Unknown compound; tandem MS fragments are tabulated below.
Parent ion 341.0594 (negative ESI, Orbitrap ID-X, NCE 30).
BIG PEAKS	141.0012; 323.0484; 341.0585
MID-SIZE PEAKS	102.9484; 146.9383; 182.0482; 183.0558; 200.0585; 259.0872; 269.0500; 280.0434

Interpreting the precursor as [M-H]- gives M = 341.0594 + 1.0073, i.e. 342.0667 Da.
Taking C17H14N2O4S from the 60 candidates at 5 ppm (-2.2 ppm error, RDBE 12).
Reading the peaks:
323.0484 C17H11N2O3S-, loss of water (H2O)
280.0434 C16H10NO2S-, loss of CH3NO2
200.0585 C11H8N2O2-, loss of C6H5O2S
183.0558 C11H7N2O-, loss of C6H6O3S
141.0012 C6H5O2S-, loss of C11H8N2O2
Fragmentation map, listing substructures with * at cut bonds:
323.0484 *NC(=O)C=CC#Cc1cccc(NS(=O)(=O)c2ccccc2)c1
280.0434 *C=CC#Cc1cccc(NS(=O)(=O)c2ccccc2)c1
200.0585 *Nc1cccc(C#CC=CC(=O)NO)c1
183.0558 *NC(=O)C=CC#Cc1cccc(N*)c1
Identified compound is oxamflatin; C17H14N2O4S; O=C(C=CC#Cc1cccc(NS(=O)(=O)c2ccccc2)c1)NO
Assign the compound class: Benzenoids > Benzene and substituted derivatives > Sulfanilides
